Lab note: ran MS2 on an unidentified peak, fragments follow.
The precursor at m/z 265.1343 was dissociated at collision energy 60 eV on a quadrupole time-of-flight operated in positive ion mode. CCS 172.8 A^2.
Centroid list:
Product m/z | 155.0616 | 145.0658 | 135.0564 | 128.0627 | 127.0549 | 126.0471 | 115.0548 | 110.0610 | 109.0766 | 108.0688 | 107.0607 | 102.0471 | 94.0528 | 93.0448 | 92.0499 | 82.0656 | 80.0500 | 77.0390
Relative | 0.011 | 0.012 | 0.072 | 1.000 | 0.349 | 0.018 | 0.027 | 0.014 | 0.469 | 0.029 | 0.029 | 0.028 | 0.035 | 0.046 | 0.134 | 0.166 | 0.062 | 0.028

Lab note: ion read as [M+H]+, so M = 265.1343 - 1.0073 = 264.1270 Da.
Mass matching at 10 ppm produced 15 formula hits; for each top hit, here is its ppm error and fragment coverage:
C14H17FN2O2 -1.4 ppm, 100%
C17H16N2O +2.9 ppm, 100%
C7H17FN8S -4.0 ppm, 96%
C10H13FN8 +8.7 ppm, 96%
C14H20N2OS -9.9 ppm, 100%
Result: C17H16N2O (+2.9 ppm, RDBE 11). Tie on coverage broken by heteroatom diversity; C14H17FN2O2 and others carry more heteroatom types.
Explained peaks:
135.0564 C7H7N2O+, loss of C10H10
128.0627 C10H8+, loss of C7H9N2O
127.0549 C10H7+, loss of C7H10N2O
109.0766 C6H9N2+, loss of C11H8O
93.0448 C5H5N2+, loss of C12H12O
92.0499 C6H6N+, loss of C11H11NO
80.0500 C5H6N+, loss of C12H11NO
Bond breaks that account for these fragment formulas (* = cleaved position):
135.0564 *C(=O)Nc1cncc(C)c1
128.0627 *C1C2Cc3ccccc3C12
127.0549 *C1C2Cc3ccccc3C12
109.0766 *Nc1cncc(C)c1
Solution: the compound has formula C17H16N2O and SMILES Cc1cncc(NC(=O)C2C3Cc4ccccc4C32)c1.
